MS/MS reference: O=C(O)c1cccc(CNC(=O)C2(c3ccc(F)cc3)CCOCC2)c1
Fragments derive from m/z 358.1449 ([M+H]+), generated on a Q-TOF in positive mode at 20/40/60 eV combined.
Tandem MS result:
179.088:999[C11H12FO+] 109.045:454[C7H6F+] 149.077:370[C10H10F+] 121.046:255[C8H6F+] 358.146:234[C20H21FNO4+] 340.136:215[C20H19FNO3+] 135.061:166[C9H8F+] 123.061:147[C8H8F+]
